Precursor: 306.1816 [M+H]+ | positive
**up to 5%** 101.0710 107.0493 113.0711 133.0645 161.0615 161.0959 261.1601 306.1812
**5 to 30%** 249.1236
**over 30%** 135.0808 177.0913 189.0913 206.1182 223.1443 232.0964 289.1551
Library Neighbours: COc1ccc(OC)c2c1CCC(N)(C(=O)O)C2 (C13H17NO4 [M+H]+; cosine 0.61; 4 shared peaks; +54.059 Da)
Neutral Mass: 305.1739
Candidate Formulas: C9H23N9OS (-1.0 ppm), C16H23N3O3 (+1.3 ppm), C14H22F3N3O (+9.3 ppm); 15 CHNOPSFCl formulas within 10 ppm
Formula: C16H23N3O3
Neutral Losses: H3N (ammonia) to 289.1551
Rdbe: 7
Groups: amide, urea, benzene ring
Name: 3-[(cyclopropylcarbamoyl)amino]-2-[(4-ethoxyphenyl)methyl]propanamide
Smiles: CCOc1ccc(CC(CNC(=O)NC2CC2)C(N)=O)cc1
Instrument: Bruker timsTOF Pro 2
Collision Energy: 20 eV
Ccs: 175.7
